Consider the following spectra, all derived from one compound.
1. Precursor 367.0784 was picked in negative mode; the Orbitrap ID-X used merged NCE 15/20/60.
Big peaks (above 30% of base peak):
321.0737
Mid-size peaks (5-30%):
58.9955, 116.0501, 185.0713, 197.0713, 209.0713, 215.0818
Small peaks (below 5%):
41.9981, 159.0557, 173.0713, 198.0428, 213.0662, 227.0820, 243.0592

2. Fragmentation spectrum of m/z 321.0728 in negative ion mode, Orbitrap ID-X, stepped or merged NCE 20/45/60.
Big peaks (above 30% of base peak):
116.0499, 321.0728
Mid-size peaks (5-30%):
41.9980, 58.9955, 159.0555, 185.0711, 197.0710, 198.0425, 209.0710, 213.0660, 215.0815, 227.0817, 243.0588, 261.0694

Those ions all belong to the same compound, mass 322.0802 from 367.0784 as [M+HCOO]-; 322.0801 from 321.0728 as [M-H]-.
Formula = C15H18N2O2S2
Fragments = from the [M-H]- precursor, 261.0694 C13H13N2O2S-; 215.0815 C12H11N2O2-; 197.0710 C12H9N2O-; 116.0499 C8H6N-; 58.9955 C2H3S-
Smiles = C(=O)(NCC1(O)CSCCSC1)c1cc2ccccc2[nH]1
